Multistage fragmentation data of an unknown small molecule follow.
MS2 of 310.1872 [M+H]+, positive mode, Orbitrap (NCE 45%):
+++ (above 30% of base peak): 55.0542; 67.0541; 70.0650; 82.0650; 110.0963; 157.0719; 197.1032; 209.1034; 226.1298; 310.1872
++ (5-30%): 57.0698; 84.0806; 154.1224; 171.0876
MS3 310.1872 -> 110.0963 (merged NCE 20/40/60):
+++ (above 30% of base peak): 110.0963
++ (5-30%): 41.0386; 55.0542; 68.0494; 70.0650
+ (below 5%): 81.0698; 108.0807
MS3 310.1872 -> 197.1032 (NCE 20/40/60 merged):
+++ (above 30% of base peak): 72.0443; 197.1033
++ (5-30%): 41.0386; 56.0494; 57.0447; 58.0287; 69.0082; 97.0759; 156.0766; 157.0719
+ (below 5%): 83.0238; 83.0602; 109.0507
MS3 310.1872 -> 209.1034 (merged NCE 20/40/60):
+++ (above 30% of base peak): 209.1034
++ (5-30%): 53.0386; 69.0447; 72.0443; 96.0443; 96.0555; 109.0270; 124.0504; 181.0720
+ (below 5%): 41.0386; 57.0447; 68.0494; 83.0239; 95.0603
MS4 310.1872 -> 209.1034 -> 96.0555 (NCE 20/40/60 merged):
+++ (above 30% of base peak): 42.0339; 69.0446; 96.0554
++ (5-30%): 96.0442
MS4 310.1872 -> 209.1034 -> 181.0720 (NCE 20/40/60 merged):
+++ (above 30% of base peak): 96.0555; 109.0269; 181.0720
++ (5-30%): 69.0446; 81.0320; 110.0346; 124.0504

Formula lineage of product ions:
C14H24N5O3+ -(C7H12N4O3)-> C7H12N+
C14H24N5O3+ -(C6H11NO)-> C8H13N4O2+
C14H24N5O3+ -(C5H11NO)-> C9H13N4O2+ -(C5H7NO2)-> C4H6N3+
C14H24N5O3+ -(C5H11NO)-> C9H13N4O2+ -(C2H4)-> C7H9N4O2+
Neutral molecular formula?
C14H23N5O3
Compound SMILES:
c1(OC)nc(NC2CCN(C3CCOCC3)C2)nc(OC)n1
